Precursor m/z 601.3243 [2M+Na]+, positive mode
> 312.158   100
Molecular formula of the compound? C17H23NO3. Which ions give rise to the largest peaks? 312.158 C17H23NNaO3+. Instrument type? Bruker timsTOF Pro 2. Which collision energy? stepped 20/40/60 eV. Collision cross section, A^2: 257.0.
